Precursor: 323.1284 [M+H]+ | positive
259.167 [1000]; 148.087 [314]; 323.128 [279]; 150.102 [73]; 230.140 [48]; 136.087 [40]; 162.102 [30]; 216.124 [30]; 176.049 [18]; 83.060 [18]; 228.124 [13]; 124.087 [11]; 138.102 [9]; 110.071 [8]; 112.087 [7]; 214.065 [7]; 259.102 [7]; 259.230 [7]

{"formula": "C13H18N6O2S", "fragments": "150.102 C8H12N3+, 148.087 C8H10N3+, 136.087 C7H10N3+", "smiles": "Cc1ccc(N2CC(N(C)S(=O)(=O)c3nccn3C)C2)nn1", "name": "N,1-dimethyl-N-[1-(6-methylpyridazin-3-yl)azetidin-3-yl]-1H-imidazole-2-sulfonamide", "instrument": "Orbitrap ID-X", "collision_energy": "15% (normalized)"}
